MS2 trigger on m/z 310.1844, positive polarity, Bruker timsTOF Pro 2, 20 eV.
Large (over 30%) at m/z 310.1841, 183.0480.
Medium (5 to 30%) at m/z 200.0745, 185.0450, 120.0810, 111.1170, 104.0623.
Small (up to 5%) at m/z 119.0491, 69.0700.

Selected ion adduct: [M+H]+
State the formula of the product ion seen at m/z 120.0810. C8H10N+
The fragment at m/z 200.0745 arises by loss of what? C8H14
What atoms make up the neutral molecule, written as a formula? C17H27NO2S
Q: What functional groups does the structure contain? secondary amine; benzene ring
Please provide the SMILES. CC1CCC(NCc2ccc(CS(C)(=O)=O)cc2)CC1C
Name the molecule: N-{[4-(methanesulfonylmethyl)phenyl]methyl}-3,4-dimethylcyclohexan-1-amine
